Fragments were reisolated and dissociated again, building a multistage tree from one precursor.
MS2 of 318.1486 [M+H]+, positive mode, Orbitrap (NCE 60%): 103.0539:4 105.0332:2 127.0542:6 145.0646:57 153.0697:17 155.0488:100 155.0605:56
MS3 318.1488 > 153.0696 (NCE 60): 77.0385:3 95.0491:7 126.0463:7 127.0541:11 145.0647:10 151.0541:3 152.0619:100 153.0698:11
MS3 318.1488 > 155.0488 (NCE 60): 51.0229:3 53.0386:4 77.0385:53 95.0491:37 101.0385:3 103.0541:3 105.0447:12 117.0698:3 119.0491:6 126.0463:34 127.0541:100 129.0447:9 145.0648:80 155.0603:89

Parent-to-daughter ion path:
C21H20NO2+ -(C10H13NO)-> C11H7O+
FORMULA	C21H19NO2
SMILES	O=C(c1ccc2ccccc2c1)N1CCOC(c2ccccc2)C1
